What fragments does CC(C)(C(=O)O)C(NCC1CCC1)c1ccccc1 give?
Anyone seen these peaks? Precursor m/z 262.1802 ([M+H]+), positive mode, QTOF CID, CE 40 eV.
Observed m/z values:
91.0551 100.0 (C7H7+), 116.0501 20.0 (C8H6N+), 121.0655 18.9, 79.0552 10.4 (C6H7+), 107.0500 7.6, 106.0659 5.9 (C7H8N+), 89.0394 5.8 (C7H5+), 131.0862 5.2 (C10H11+), 77.0396 2.7 (C6H5+)
